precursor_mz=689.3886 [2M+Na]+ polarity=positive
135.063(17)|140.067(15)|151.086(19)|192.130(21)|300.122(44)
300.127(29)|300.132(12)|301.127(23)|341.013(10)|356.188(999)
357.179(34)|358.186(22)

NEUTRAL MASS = 333.1987
FORMULA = C17H27N5S
FRAGMENTS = 356.188 C17H27N5NaS+
GROUPS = tertiary amine; thiazole
NAME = N-[(1-tert-butyl-1H-1,2,4-triazol-5-yl)methyl]-2-ethyl-N-methyl-4,5,6,7-tetrahydro-1,3-benzothiazol-7-amine
SMILES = CCc1nc2c(s1)C(N(C)Cc1ncnn1C(C)(C)C)CCC2
INSTRUMENT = Bruker timsTOF Pro 2
COLLISION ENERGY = 20/40/60 eV combined
CCS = 262.8
